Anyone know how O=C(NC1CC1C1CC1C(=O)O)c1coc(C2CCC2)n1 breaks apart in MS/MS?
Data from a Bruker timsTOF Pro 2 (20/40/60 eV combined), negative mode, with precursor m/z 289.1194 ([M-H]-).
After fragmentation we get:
- strong [above 30% of base peak]: 217.0985 [C12H13N2O2-], 245.1293 [C14H17N2O2-]
- medium [5-30%]: 94.0293 [C5H4NO-], 122.0612 [C7H8NO-], 136.0273 [C6H4N2O2-], 136.0306, 137.0343 [C6H5N2O2-], 189.0649 [C10H9N2O2-], 289.1221
- weak [below 5%]: 135.0192 [C6H3N2O2-], 136.0209, 136.0403 [C7H6NO2-], 161.0353 [C8H5N2O2-], 163.0530 [C8H7N2O2-], 191.0817 [C10H11N2O2-], 243.0794 [C13H11N2O3-]
